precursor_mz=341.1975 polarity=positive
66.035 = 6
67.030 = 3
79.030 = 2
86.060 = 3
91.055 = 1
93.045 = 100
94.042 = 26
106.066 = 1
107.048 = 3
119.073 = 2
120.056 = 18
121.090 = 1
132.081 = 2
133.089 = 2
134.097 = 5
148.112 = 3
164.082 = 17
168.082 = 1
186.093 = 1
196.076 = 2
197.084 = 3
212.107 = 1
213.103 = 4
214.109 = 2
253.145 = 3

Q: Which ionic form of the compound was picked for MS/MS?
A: [M+H]+
Q: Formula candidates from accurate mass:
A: C19H24N4O2 (+0.9 ppm), C15H30ClFN2O3 (-7.9 ppm), C16H28N4O2S (-9.0 ppm), C16H34ClO3P (-9.4 ppm); 38 CHNOPSFCl formulas within 10 ppm
Q: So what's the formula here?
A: C19H24N4O2
Q: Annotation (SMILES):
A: CC(C)c1cccc(N(C)C(=O)c2ccnc(N3CCOCC3)n2)c1
Q: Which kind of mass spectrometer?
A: Bruker timsTOF Pro 2
Q: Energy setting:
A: 60 eV
Q: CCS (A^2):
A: 183.2
